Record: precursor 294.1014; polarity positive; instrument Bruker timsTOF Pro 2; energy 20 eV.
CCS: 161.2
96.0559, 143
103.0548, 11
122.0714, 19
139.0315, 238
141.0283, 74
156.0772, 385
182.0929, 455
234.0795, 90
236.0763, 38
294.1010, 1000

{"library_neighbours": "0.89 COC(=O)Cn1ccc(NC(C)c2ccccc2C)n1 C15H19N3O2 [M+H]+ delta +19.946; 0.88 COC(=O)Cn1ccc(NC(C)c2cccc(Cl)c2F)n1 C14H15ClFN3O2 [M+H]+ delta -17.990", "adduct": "[M+H]+", "candidate_formulas": "C12H21ClNO3P (-2.2 ppm), C13H21Cl2NO2 (-2.8 ppm), C11H19NO6S (+2.8 ppm), C14H16ClN3O2 (+3.5 ppm); 37 CHNOPSFCl formulas within 10 ppm", "formula": "C14H16ClN3O2", "fragments": "182.0929 C8H12N3O2+, 156.0772 C6H10N3O2+, 139.0315 C8H8Cl+", "smiles": "COC(=O)Cn1ccc(NC(C)c2ccccc2Cl)n1"}
